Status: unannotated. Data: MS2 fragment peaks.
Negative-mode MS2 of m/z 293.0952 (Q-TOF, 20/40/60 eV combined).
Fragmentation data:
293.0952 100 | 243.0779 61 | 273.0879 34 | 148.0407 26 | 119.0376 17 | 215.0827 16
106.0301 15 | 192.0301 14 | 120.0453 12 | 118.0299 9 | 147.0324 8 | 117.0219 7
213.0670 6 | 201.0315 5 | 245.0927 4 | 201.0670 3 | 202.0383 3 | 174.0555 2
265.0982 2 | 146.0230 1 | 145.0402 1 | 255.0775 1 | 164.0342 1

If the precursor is [M-H]-, then M = 293.0952 + 1.0073 = 294.1025 Da.
Against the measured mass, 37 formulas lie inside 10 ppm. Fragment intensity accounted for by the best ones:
C14H15FN2O4 +3.0 ppm, 100%
C12H17F3N2OS +3.8 ppm, 99%
C8H16FN6O3P +6.5 ppm, 99%
Best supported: C14H15FN2O4, mass error +3.0 ppm, RDBE 8.
How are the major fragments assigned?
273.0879 C14H13N2O4-, loss of hydrogen fluoride (FH)
243.0779 C13H11N2O3-, loss of CH3FO
215.0827 C12H11N2O2-, loss of C2H3FO2
148.0407 C8H6NO2-, loss of C6H8FNO2
147.0324 C8H5NO2-, loss of C6H9FNO2
120.0453 C7H6NO-, loss of C7H8FNO3
119.0376 C7H5NO-, loss of C7H9FNO3
118.0299 C7H4NO-, loss of C7H10FNO3
106.0301 C6H4NO-, loss of C8H10FNO3
Structure: O=C1COc2ccc(C(=O)N3CC(F)CC3CO)cc2N1 (C14H15FN2O4).
